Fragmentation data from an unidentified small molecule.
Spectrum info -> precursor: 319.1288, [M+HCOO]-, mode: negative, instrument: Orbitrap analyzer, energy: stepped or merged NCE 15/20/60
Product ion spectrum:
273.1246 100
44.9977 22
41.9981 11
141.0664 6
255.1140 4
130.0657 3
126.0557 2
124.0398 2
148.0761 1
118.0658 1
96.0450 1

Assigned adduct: [M+HCOO]-. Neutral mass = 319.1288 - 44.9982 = 274.1306 Da.
The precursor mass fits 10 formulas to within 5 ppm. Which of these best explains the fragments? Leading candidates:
C13H20F2N2S -3.4 ppm, 97%
C15H18N2O3 -4.2 ppm, 100%
C13H17F3N2O +4.7 ppm, 35%
C13H20F2N2S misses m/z 255.1140; C15H18N2O3 gets it as C15H15N2O2-.
Note: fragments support C15H18N2O3 best. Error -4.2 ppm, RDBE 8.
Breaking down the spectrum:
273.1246 C15H17N2O3-, loss of formic acid from the adduct (CH2O2)
255.1140 C15H15N2O2-, loss of CH4O3
141.0664 C6H9N2O2-, loss of C10H10O3
41.9981 CNO-, loss of C15H19NO4; cyanate
Our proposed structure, O=C1CC(C(=O)NC2c3ccccc3CC2O)CCN1, matches the formula C15H18N2O3.
No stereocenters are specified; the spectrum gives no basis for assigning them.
